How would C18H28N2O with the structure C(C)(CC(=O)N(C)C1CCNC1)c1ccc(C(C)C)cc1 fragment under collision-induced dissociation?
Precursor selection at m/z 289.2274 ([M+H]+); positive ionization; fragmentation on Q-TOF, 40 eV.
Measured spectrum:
147.1174,100
147.0811,7
132.0939,2
119.0858,8
105.0702,17
101.1075,49
91.0542,8
84.0810,4
73.0761,18
70.0652,24
CCS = 173.0
